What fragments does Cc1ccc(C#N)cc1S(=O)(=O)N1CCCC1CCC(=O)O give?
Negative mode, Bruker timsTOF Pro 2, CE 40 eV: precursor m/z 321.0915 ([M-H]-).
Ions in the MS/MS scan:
m/z 116.051[1.000](C8H6N-) 131.062[0.761] 195.024[0.639](C8H7N2O2S-) 180.013[0.489](C8H6NO2S-) 162.002[0.355](C8H4NOS-) 277.102[0.193](C14H17N2O2S-) 132.045[0.173] 64.970[0.084](HO2S-) 134.008[0.075](C7H4NS-) 63.963[0.061](O2S-) 213.140[0.060] 143.061[0.054] 102.036[0.048](C7H4N-) 130.055[0.037] 141.045[0.029]
Ion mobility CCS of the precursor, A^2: 174.4
